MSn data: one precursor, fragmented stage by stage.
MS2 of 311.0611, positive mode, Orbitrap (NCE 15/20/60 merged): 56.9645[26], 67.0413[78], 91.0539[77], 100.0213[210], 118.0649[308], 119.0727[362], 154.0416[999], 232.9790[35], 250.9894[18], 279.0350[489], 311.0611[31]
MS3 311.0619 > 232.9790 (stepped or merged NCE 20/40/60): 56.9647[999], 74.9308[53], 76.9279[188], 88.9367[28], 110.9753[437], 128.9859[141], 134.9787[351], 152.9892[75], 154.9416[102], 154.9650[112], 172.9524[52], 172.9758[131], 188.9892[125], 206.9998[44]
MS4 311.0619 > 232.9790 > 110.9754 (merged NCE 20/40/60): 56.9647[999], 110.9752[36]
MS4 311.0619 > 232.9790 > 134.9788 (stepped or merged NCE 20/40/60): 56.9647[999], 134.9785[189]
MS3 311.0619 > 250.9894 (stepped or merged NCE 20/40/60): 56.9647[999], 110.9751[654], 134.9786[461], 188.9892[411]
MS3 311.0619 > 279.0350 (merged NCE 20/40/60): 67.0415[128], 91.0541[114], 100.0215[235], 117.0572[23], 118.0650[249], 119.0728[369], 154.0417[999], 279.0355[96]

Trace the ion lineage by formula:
C14H16ClN2O2S+ -(CH13Cl)-> C13H3N2O2S+
C14H16ClN2O2S+ -(CH4O)-> C13H12ClN2OS+
1. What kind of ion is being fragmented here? [M+H]+
2. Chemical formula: C14H15ClN2O2S
3. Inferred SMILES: COC(CNC(=O)Nc1cccs1)c1ccccc1Cl
